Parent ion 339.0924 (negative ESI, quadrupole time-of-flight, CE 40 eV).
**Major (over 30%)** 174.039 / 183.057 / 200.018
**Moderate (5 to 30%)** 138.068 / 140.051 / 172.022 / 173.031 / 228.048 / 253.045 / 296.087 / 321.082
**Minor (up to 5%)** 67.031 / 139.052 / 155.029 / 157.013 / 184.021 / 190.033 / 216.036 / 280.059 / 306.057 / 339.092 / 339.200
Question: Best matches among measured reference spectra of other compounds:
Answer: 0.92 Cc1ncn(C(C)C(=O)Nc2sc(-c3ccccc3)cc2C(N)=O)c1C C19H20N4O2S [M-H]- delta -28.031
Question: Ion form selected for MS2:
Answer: [M-H]-
Question: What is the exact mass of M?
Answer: 340.0994
Question: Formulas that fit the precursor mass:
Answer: C9H18ClFN8OS (0.0 ppm), C17H16N4O2S (+0.8 ppm), C14H17FN4O3S (-2.5 ppm), C12H22ClF4O2P (+4.3 ppm), C9H20F4N4OS2 (-5.3 ppm); 91 CHNOPSFCl formulas within 10 ppm
Question: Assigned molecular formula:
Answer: C17H16N4O2S
Question: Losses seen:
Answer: H2O (water) to 321.082
Question: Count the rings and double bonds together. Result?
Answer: 12
Question: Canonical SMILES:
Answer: CC(C(=O)Nc1sc(-c2ccccc2)cc1C(N)=O)n1cccn1
Question: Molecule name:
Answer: 5-phenyl-2-[2-(1H-pyrazol-1-yl)propanamido]thiophene-3-carboxamide
